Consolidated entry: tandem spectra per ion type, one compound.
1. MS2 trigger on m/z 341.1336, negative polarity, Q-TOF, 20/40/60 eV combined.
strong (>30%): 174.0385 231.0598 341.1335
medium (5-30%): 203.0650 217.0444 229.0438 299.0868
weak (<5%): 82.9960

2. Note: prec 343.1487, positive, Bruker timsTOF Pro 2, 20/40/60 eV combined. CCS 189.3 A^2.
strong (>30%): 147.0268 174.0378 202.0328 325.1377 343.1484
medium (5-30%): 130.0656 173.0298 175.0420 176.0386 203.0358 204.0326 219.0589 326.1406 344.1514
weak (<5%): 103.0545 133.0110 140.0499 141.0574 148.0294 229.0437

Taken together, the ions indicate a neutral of 342.1409 from 341.1336 as [M-H]-; 342.1414 from 343.1487 as [M+H]+.
Formula	C19H22N2O2S
Fragments	from the [M-H]- precursor, 231.0598 C12H11N2OS-; 229.0438 C12H9N2OS-; 217.0444 C11H9N2OS-; 203.0650 C11H11N2S-; 174.0385 C10H8NS-
Smiles	Cc1nc(-c2cccs2)ccc1C(=O)NCC(O)(C1CC1)C1CC1
